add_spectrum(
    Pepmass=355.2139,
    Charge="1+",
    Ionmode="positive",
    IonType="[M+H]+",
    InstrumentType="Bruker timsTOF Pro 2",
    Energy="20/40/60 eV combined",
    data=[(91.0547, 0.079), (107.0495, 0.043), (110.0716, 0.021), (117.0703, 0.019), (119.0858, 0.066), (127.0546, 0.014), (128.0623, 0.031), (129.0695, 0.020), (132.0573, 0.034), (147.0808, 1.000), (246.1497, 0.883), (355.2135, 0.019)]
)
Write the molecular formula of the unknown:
C20H26N4O2
Which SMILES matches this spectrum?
COC1CC(c2nnc3n2CCC3)N(CCc2ccc3c(c2)CCO3)C1
